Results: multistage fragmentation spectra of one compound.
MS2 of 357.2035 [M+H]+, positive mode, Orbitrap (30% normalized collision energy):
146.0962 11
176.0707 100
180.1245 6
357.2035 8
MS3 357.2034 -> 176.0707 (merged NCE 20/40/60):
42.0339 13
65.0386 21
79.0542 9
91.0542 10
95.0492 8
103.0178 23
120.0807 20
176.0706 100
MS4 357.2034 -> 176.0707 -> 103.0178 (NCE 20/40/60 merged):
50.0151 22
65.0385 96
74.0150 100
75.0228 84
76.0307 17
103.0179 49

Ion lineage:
C18H25N6O2+ -(C8H15N5)-> C10H10NO2+ -(C3H7NO)-> C7H3O+
FORMULA	C18H24N6O2
SMILES	C1CN(C(=O)c2ccc(C(=O)N(C)C)cc2)CCC1c1nc(N)n(C)n1
